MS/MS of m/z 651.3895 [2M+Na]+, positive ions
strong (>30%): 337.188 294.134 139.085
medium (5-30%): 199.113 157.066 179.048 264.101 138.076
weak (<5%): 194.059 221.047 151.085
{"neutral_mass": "314.1994", "formula": "C19H26N2O2", "smiles": "c1cc(OC(C)C)c(CNC(=O)N(C)C(C)C)c2ccccc12", "instrument": "Bruker timsTOF Pro 2", "collision_energy": "60 eV", "ccs": "249.2"}
